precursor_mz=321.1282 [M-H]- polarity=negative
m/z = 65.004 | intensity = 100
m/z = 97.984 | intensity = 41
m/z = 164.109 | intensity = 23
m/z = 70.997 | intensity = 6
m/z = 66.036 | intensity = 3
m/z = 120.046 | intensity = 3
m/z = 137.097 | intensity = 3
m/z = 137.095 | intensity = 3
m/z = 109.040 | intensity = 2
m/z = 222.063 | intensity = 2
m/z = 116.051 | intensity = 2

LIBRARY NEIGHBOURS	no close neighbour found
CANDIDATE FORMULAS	C16H22N2O3S (+1.1 ppm), C12H22N2O8 (-6.6 ppm), C8H21ClF2N6O3 (+7.2 ppm), C14H21F3N2OS (+8.7 ppm); 45 CHNOPSFCl formulas within 10 ppm
FORMULA	C16H22N2O3S
PRECURSOR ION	C16H21N2O3S-
GROUPS	amide, thioether, furan
SMILES	C=CCNC(=O)C1(NC(=O)c2ccc(SC)o2)CCCCC1
INSTRUMENT	Bruker timsTOF Pro 2
COLLISION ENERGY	60 eV
CCS	180.7
